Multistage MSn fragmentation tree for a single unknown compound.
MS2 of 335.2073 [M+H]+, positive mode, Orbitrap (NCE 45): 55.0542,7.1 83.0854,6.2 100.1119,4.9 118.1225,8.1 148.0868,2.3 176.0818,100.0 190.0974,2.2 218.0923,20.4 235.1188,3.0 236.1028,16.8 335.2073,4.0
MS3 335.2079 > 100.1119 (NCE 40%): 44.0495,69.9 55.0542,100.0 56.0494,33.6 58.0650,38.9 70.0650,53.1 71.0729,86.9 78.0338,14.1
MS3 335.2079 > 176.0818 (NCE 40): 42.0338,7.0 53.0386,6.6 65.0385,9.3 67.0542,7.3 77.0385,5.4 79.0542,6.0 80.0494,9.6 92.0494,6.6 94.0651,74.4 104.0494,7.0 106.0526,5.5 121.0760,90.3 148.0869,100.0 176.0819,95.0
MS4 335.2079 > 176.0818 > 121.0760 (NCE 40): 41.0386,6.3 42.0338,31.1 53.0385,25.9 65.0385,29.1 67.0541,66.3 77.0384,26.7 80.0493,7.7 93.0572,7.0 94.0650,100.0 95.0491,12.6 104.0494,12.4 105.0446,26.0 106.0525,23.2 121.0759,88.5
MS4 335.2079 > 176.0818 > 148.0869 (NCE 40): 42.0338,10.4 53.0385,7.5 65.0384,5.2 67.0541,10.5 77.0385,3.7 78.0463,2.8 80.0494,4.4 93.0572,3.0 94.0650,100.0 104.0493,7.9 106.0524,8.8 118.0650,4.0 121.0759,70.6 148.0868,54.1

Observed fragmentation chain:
C17H27N4O3+ -(C11H13N3O3)-> C6H14N+
C17H27N4O3+ -(C8H17NO2)-> C9H10N3O+ -(C2HNO)-> C7H9N2+
C17H27N4O3+ -(C8H17NO2)-> C9H10N3O+ -(CO)-> C8H10N3+
Suggest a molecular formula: C17H26N4O3. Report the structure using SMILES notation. CCC(C)C(CO)NC(=O)CCc1c(C)nc2cc(=O)[nH]n2c1C.
